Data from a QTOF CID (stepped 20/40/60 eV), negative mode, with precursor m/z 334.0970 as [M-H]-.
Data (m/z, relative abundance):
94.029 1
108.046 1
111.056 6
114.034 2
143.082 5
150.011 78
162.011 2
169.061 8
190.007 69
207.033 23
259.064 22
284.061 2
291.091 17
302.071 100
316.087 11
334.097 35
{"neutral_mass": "335.1037", "precursor_ion": "C16H17ClN3O3-", "fragments": "302.071 C15H13ClN3O2-; 259.064 C14H12ClN2O-; 207.033 C10H8ClN2O-; 190.007 C10H5ClNO-; 150.011 C8H5ClN-", "neutral_losses": "CH4O (methanol) to 302.071", "formula": "C16H18ClN3O3", "rdbe": "9", "groups": "amide, methoxy, benzene ring, indole, pyrrolidine, aryl chloride", "smiles": "COC1CC(C(N)=O)N(C(=O)Cn2ccc3ccc(Cl)cc32)C1"}
